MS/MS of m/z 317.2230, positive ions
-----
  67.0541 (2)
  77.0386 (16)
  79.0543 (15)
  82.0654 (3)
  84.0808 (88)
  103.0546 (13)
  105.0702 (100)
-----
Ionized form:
[M+H]+
Formula:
C19H28N2O2
Which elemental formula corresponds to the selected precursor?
C19H29N2O2+
Key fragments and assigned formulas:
105.0702 C8H9+; 103.0546 C8H7+; 84.0808 C5H10N+; 79.0543 C6H7+; 77.0386 C6H5+
Neutral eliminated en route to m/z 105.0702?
C11H20N2O2
Canonical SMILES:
CC(C(=O)N1CCCC(NC2CCOCC2)C1)c1ccccc1
Instrument:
Bruker timsTOF Pro 2
Collision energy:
60 eV
CCS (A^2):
178.5
